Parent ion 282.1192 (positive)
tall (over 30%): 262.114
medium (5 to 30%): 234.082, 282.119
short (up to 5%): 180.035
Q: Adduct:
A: [M+H]+
Q: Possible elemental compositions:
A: C12H16FN5S (+3.1 ppm), C8H16FN5O5 (-5.8 ppm), C9H20FN5S2 (-8.9 ppm); 20 CHNOPSFCl formulas within 10 ppm
Q: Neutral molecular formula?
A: C12H16FN5S
Q: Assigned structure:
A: CCn1c(SCC(C)(C)F)nnc1-c1cnccn1
Q: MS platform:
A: Bruker timsTOF Pro 2
Q: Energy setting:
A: 20 eV
Q: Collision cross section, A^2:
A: 161.1
